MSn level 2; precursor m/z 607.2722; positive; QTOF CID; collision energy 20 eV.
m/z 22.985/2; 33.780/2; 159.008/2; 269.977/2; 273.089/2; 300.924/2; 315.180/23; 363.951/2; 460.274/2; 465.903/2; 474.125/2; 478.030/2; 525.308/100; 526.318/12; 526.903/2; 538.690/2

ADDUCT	[2M+Na]+
FORMULA	C15H20N2O4
NAME	4-({[methyl(oxan-4-yl)carbamoyl]amino}methyl)benzoic acid
SMILES	CN(C(=O)NCc1ccc(C(=O)O)cc1)C1CCOCC1
